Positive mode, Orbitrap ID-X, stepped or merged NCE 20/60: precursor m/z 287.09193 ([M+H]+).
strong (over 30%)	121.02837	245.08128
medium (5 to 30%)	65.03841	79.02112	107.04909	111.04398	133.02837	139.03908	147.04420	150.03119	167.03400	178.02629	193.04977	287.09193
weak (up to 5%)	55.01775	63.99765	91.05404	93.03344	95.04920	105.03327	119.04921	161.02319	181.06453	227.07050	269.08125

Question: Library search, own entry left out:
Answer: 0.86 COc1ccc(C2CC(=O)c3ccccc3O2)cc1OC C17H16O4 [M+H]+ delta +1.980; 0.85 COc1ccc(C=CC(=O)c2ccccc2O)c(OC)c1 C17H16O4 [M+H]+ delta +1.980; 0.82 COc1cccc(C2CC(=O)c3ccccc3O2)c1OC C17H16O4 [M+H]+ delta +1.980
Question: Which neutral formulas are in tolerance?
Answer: C7H16F2N6S2 (+0.2 ppm), C9H20ClN2O4P (-0.9 ppm), C10H20Cl2N2O3 (-1.6 ppm), C16H14O5 (+1.9 ppm), C10H7FN10 (+2.6 ppm); 19 CHNOPSFCl formulas within 5 ppm
Question: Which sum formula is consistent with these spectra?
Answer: C16H14O5
Question: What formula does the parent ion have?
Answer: C16H15O5+
Question: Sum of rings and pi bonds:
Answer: 10
Question: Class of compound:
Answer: Chalcones and dihydrochalcones
Question: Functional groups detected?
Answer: ketone, phenol, methoxy, benzene ring
Question: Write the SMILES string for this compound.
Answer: C(=CC(=O)c1ccc(O)cc1)c1ccc(O)c(O)c1OC
Question: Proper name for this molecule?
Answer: Licochalcone B
Question: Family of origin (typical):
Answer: Fabaceae
